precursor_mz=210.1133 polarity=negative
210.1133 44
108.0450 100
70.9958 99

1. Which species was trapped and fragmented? [M-H]-
2. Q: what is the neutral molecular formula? C11H17NO3
3. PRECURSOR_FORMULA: C11H16NO3-
4. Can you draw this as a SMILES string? C(=O)(O)C1CC(=O)N(C2CCCCC2)C1
5. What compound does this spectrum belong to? 1-cyclohexyl-5-oxopyrrolidine-3-carboxylic acid
6. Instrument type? Orbitrap ID-X
7. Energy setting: 45% (normalized)
